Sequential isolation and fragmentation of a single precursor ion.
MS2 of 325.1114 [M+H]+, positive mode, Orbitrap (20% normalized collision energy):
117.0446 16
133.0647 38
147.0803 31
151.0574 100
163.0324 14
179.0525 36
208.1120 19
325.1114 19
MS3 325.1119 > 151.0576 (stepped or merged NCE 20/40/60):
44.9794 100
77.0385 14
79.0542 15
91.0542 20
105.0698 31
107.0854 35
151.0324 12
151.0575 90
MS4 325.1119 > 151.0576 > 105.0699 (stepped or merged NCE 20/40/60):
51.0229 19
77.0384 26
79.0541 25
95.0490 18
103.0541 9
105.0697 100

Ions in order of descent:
C17H17N4OS+ -(C8H6N4O)-> C9H11S+ -(CH2S)-> C8H9+
Best-fit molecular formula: C17H16N4OS
Structure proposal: Cc1ccc(C)c(C(=O)CSc2nnnn2-c2ccccc2)c1
Annotated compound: 1-(2,5-dimethylphenyl)-2-[(1-phenyl-1H-tetraazol-5-yl)sulfanyl]ethanone
